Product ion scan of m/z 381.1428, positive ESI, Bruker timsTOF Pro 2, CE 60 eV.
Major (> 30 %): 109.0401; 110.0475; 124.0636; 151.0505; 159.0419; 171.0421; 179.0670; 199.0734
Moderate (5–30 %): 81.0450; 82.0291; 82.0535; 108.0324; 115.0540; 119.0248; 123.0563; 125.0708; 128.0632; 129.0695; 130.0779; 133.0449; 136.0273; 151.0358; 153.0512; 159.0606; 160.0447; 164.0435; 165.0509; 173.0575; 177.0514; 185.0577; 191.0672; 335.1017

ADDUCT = [M+H]+
FORMULA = C19H19F3N2O3
FRAGMENTS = 199.0734 C11H10F3+, 159.0419 C8H6F3+, 109.0401 C5H5N2O+
GROUPS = amide; methoxy; benzene ring; pyridine; trifluoromethyl
SMILES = n1cc(NC(=O)C2(c3cccc(C(F)(F)F)c3)CCOCC2)ccc1OC
